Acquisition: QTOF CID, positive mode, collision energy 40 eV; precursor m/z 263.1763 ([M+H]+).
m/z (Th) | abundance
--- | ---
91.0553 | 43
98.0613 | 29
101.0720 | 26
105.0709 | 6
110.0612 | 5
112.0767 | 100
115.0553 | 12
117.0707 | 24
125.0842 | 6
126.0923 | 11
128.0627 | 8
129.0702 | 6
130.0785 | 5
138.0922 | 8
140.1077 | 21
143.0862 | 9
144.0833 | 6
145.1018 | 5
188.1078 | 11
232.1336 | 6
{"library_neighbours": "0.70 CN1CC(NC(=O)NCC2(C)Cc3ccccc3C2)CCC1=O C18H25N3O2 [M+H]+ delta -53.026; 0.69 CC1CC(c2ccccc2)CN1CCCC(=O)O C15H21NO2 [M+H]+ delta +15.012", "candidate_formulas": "C13H27O3P (-2.9 ppm), C15H22N2O2 (+3.4 ppm), C8H19FN8O (+9.3 ppm), C12H26N2O2S (-9.4 ppm); 8 CHNOPSFCl formulas within 10 ppm", "formula": "C15H22N2O2", "diagnostic_ions": "91.0553 = benzyl/tropylium", "groups": "amide, primary amine, benzene ring", "smiles": "C1(c2ccccc2)OCCCC1C(=O)N(C)CCN"}
